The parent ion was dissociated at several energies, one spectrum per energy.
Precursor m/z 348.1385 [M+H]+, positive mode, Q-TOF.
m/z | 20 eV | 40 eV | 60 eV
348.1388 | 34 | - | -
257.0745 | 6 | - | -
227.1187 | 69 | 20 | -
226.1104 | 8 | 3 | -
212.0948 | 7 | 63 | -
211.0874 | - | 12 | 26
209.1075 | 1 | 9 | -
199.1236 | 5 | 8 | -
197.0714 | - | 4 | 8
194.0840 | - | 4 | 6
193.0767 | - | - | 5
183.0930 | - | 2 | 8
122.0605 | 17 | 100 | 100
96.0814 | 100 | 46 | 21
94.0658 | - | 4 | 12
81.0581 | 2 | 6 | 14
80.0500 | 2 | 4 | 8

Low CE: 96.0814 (C6H10N+) most intense. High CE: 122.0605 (C7H8NO+) most intense.
Annotate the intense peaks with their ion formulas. 227.1187 C14H15N2O+; 212.0948 C13H12N2O+; 211.0874 C13H11N2O+; 122.0605 C7H8NO+; 96.0814 C6H10N+; 94.0658 C6H8N+; 81.0581 C5H7N+
Formula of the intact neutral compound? C17H21N3O3S
Please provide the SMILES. Cc1ccc(NC(=O)c2ccc(C)n2C)cc1S(=O)(=O)NC1CC1
